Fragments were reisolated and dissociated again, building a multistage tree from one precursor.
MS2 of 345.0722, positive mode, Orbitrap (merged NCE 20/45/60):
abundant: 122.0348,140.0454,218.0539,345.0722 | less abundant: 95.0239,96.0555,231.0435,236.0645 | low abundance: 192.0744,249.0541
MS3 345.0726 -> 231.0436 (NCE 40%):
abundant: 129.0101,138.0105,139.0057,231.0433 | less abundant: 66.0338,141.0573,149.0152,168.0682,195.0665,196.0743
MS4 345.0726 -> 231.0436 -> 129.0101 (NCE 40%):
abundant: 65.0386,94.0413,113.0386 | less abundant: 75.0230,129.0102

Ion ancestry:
C14H13ClF3N4O+ -(C3H5F3O)-> C11H8ClN4+
ADDUCT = [M+H]+
FORMULA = C14H12ClF3N4O
SMILES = FC(F)(F)C1CCNc2c(C(=O)Nc3ccc(Cl)cc3)cnn21
